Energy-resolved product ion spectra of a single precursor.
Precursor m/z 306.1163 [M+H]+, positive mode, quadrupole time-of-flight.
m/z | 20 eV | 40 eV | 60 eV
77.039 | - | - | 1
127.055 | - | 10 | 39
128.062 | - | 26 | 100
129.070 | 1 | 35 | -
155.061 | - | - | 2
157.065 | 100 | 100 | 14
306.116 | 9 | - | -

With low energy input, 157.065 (C11H9O+) is the prominent product ion; with high energy input, 128.062 (C10H8+) is.
1. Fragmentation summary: 157.065 C11H9O+, 129.070 C10H9+, 128.062 C10H8+, 127.055 C10H7+
2. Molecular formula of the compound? C16H19NO3S
3. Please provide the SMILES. CS(=O)(=O)C1CCN(C(=O)c2ccc3c(c2)CCC=C3)C1
